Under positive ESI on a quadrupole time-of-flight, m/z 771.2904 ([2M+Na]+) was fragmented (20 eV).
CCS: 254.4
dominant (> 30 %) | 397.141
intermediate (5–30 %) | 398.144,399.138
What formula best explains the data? C19H23ClN4O2
